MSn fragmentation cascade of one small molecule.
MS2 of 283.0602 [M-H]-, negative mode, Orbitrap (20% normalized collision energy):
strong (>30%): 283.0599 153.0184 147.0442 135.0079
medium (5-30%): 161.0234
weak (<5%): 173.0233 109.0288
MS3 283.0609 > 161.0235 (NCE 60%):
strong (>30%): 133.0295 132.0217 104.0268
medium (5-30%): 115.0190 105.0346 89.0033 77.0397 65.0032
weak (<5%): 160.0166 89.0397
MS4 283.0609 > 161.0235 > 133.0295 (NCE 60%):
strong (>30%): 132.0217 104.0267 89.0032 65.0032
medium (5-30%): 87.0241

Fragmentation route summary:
C16H11O5- -(C7H6O2)-> C9H5O3- -(CO)-> C8H5O2-
Question: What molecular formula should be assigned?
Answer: C16H12O5
Question: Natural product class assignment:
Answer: Shikimates and Phenylpropanoids > Flavonoids > Aurones
Question: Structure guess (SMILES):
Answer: O=C1C(=Cc2ccc(O)c(O)c2)COc2cc(O)ccc21
Question: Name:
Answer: Sappanone a
Question: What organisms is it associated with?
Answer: Biancaea sappan, Biancaea decapetala
